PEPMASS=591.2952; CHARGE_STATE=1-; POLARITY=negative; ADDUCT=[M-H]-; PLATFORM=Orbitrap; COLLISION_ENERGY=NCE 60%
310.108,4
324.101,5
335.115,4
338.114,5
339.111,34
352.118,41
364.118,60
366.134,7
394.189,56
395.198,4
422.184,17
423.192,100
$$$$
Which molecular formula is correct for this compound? C32H36N10O2
Which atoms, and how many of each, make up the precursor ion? C32H35N10O2-
Suggested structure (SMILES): CN1CCN(c2ccc3nc(-c4ccc5nc(-c6cccc(OCCCC(=O)NCCCN=[N+]=[N-])c6)[nH]c5c4)[nH]c3c2)CC1
Library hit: Targapremir-210
